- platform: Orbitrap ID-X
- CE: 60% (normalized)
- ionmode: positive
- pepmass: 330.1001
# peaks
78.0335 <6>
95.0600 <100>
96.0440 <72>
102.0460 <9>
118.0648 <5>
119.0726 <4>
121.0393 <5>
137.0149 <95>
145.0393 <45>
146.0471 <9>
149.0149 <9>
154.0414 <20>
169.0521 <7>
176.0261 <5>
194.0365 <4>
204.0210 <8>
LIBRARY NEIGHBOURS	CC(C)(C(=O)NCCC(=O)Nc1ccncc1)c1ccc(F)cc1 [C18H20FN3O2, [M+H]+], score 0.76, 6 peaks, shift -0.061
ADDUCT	[M+H]+
FORMULA	C17H16ClN3O2
FRAGMENTS	154.0414 C8H9ClN+; 149.0149 C9H6Cl+; 145.0393 C8H5N2O+; 137.0149 C8H6Cl+; 119.0726 C8H9N+; 118.0648 C8H8N+; 102.0460 C8H6+
SMILES	COC(CNc1cc(=O)n2ccccc2n1)c1ccccc1Cl
